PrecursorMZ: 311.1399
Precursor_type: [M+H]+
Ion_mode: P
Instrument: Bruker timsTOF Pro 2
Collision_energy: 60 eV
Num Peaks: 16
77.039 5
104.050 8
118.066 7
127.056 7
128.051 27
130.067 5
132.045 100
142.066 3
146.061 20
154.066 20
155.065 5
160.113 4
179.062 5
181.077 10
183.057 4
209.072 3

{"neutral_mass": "310.1317", "fragments": "181.077 C12H9N2+, 154.066 C11H8N+, 146.061 C9H8NO+, 132.045 C8H6NO+, 128.051 C9H6N+, 127.056 C10H7+, 118.066 C8H8N+, 104.050 C7H6N+", "formula": "C18H18N2O3", "groups": "carboxylic acid; amide; benzene ring; pyridine", "smiles": "O=C(O)c1cc(C(=O)N2CCCCCc3ccccc32)ccn1"}
